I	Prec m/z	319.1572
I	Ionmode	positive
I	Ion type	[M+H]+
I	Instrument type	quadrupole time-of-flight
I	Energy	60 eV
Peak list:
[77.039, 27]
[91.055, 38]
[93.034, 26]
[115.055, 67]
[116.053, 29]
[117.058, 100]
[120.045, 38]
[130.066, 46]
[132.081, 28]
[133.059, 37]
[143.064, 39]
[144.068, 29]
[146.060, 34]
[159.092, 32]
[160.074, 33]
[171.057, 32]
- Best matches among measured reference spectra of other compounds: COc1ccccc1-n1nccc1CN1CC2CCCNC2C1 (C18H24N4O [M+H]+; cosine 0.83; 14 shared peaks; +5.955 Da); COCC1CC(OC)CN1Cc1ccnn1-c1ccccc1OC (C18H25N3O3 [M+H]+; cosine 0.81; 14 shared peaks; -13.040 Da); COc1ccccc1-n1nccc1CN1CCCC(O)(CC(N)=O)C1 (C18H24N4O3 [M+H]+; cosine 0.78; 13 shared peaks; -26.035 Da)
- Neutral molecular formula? C16H19FN4O2
- Formula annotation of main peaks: 159.092 C10H11N2+; 130.066 C6H9FNO+; 91.055 C7H7+
- What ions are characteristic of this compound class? 77.039 = phenyl
- Candidate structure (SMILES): COc1ccccc1-n1nccc1CN1CC(F)CC1C(N)=O
